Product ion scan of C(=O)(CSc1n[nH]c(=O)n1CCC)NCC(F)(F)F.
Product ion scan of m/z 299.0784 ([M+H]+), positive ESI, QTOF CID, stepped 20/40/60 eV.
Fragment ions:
Abundant: 130.008 / 158.003 / 200.050 [C7H10N3O2S+] / 299.079 [C9H14F3N4O2S+] | Less abundant: 71.025 / 84.986 / 86.036 [C2H4N3O+] / 100.982 [C2HN2OS+] / 111.998 / 202.046 / 257.032 [C6H8F3N4O2S+] | Low abundance: 100.038 / 117.000 / 132.004 / 159.999 / 172.055
Ion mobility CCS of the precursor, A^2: 162.1
